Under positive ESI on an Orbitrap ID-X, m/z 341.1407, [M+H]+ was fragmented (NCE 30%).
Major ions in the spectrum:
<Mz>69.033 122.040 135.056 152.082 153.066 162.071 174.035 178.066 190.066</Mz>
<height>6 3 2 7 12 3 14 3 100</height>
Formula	C18H17FN4O2
Smiles	O=C(NCCc1coc(-c2ccc(F)cc2)n1)c1n[nH]c2c1CCC2
